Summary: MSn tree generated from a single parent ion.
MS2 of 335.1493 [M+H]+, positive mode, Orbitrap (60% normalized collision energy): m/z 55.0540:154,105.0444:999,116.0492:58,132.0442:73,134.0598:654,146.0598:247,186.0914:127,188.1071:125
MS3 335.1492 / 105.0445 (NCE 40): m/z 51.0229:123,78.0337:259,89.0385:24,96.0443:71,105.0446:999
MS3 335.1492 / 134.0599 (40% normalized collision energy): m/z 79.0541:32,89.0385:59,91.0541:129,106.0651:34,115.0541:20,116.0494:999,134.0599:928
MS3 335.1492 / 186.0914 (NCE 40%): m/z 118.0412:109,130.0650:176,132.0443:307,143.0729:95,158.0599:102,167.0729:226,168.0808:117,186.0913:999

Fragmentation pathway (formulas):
C19H19N4O2+, minus C13H14N2O2 gives C6H5N2+
C19H19N4O2+, minus C11H11N3O gives C8H8NO+
C19H19N4O2+, minus C7H7N3O gives C12H12NO+
{"formula": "C19H18N4O2", "smiles": "n1cccc(-c2noc(C(C(C)C)N3Cc4ccccc4C3=O)n2)c1"}
